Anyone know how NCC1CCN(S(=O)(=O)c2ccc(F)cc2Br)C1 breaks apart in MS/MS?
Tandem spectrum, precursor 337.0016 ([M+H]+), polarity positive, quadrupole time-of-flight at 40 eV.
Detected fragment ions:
# Peak m/z | Relative | Ion
319.974 | 9 | C11H12BrFNO2S+
265.927 | 11 | C10H5BrNOS+
237.900 | 2 | 
236.902 | 100 | C6H3BrFO2S+
200.946 | 37 | 
188.935 | 55 | 
172.940 | 97 | C6H3BrF+
160.940 | 2 | 
152.933 | 2 | C6H2Br+
112.032 | 4 | 
94.022 | 3 | C6H3F+
84.082 | 2 | C5H10N+
83.073 | 6 | C5H9N+
82.065 | 4 | C5H8N+
